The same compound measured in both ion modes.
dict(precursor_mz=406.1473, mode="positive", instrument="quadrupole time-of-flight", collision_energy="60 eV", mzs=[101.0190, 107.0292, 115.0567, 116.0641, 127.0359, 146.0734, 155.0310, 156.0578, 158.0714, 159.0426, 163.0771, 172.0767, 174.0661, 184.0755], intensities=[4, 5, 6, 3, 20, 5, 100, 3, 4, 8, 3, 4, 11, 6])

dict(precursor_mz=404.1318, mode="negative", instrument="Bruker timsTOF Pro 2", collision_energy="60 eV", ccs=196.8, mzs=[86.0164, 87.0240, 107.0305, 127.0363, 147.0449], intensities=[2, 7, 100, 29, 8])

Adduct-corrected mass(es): 405.1400 from 406.1473 as [M+H]+, 405.1391 from 404.1318 as [M-H]-.
Formula: C21H21F2NO5
Fragments: from the [M+H]+ precursor, 184.0755 C12H10NO+, 174.0661 C11H10O2+, 159.0426 C10H7O2+, 155.0310 C8H5F2O+, 127.0359 C7H5F2+
Smiles: COc1cc2c(cc1OC)C(CC(=O)O)N(C(=O)c1cc(F)c(C)cc1F)CC2
